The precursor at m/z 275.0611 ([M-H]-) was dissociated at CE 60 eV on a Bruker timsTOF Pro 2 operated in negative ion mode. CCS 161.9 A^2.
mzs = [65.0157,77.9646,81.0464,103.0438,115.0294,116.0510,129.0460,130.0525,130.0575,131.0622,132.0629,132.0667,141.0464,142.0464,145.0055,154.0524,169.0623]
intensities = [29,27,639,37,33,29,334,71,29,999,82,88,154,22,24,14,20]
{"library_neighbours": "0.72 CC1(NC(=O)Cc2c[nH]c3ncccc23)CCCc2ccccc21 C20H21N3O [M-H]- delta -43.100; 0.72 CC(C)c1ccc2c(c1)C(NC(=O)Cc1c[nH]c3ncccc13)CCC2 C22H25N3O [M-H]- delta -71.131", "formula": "C12H12N4O2S", "fragments": "131.0622 C8H7N2-, 129.0460 C8H5N2-, 81.0464 C4H5N2-", "smiles": "Cc1cccc(NS(=O)(=O)c2cnn(C)c2)c1C#N"}
